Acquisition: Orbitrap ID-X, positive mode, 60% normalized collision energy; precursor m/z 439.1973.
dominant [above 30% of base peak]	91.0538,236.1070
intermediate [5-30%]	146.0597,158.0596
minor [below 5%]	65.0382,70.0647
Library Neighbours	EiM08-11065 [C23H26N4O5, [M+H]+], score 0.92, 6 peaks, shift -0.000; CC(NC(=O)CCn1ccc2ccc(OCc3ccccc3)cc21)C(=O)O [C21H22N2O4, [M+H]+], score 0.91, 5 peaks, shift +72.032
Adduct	[M+H]+
Neutral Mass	438.1903
Formula	C23H26N4O5
Fragments	236.1070 C16H14NO+, 158.0596 C10H8NO+, 146.0597 C9H8NO+, 91.0538 C7H7+, 70.0647 C4H8N+
Class	Amino acids, peptides, and analogues
Smiles	NC(=O)NCCCC(NC(=O)Cn1ccc2ccc(OCc3ccccc3)cc21)C(=O)O
Name	EiM08-12174
